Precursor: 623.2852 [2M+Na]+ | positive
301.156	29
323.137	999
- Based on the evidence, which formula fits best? C17H20N2O3
- Rings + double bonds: 9
- Which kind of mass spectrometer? Bruker timsTOF Pro 2
- Collision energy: 40 eV
- CCS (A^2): 255.6
